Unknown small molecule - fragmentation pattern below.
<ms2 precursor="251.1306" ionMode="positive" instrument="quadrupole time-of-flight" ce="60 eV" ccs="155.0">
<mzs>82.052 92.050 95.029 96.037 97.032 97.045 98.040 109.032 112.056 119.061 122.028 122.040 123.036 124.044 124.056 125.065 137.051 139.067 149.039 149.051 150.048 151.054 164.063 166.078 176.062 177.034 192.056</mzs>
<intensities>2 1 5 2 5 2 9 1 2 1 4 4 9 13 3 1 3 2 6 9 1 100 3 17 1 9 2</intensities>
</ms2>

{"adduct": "[M+H]+", "formula": "C12H15FN4O", "smiles": "CCC(N)C(=O)Nc1nc2cc(F)ccc2n1C"}
